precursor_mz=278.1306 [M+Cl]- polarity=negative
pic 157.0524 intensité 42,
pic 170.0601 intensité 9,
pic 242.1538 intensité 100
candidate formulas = C11H21F4N (+0.8 ppm), C6H19F2N7O (-2.9 ppm), C16H21NO (-4.6 ppm); 4 CHNOPSFCl formulas within 5 ppm
formula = C16H21NO
precursor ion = C16H21ClNO-
fragments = 242.1538 C16H20NO-; 170.0601 C11H8NO-; 157.0524 C10H7NO-
neutral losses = ClH (hydrogen chloride) to 242.1538
smiles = CCCCCCCc1cc(=O)c2ccccc2[nH]1
name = 2-heptylquinolin-4(1H)-one
reported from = Ruta graveolens, Pseudomonas aeruginosa
instrument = Orbitrap ID-X
collision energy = NCE 60
